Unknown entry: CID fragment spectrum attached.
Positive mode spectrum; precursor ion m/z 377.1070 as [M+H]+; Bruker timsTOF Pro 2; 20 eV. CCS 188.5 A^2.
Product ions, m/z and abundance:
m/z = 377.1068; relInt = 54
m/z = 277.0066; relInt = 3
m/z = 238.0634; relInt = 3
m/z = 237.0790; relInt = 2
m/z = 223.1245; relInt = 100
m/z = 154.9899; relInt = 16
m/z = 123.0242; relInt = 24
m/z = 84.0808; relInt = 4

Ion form [M+H]+; neutral M computed as 377.1070 - 1.0073 = 376.0997.
Got 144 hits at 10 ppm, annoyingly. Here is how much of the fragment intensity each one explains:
C14H15F3N4O5 +0.7 ppm, 100%
C20H16N4O2S +0.9 ppm, 100%
C12H17F5N4O2S +1.3 ppm, 100%
C19H18ClFN2O3 +1.9 ppm, 100%
C19H18ClFN2O3 and C14H15F3N4O5 tie on the fragments. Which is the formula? C19H18ClFN2O3 (+1.9 ppm, RDBE 11).
So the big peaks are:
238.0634 C12H13ClNO2+, loss of C7H6FNO
223.1245 C12H16FN2O+, loss of C7H3ClO2
154.9899 C7H4ClO2+, loss of C12H15FN2O
123.0242 C7H4FO+, loss of C12H15ClN2O2
84.0808 C5H10N+, loss of C14H9ClFNO3; tetrahydropyridinium (piperidine type)
Cleaved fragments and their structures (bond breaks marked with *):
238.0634 *C1CCN(C(=O)c2cc(Cl)ccc2O)CC1
223.1245 *N1CCC(NC(=O)c2ccc(F)cc2)CC1
154.9899 *C(=O)c1cc(Cl)ccc1O
123.0242 *C(=O)c1ccc(F)cc1
Answer: C19H18ClFN2O3, O=C(NC1CCN(C(=O)c2cc(Cl)ccc2O)CC1)c1ccc(F)cc1
